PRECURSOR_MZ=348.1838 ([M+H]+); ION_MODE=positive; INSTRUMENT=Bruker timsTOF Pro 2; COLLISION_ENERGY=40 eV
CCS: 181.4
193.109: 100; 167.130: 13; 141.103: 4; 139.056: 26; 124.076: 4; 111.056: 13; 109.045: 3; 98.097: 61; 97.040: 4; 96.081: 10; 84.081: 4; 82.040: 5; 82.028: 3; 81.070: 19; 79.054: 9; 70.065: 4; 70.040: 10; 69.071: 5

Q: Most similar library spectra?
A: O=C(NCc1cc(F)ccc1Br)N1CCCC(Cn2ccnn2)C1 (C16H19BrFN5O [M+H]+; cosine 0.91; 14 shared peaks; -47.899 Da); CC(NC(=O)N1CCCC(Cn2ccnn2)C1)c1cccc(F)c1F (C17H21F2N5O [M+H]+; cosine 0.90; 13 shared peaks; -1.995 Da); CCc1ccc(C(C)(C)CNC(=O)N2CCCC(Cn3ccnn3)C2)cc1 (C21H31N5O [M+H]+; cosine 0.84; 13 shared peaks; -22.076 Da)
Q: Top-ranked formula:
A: C17H22FN5O2
Q: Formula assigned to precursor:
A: C17H23FN5O2+
Q: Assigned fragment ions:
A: 139.056 C8H8FO+; 98.097 C6H12N+; 81.070 C6H9+
Q: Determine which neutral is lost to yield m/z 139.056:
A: C9H15N5O
Q: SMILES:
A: O=C(NCc1cc(F)cc(OC)c1)N1CCCC(Cn2ccnn2)C1
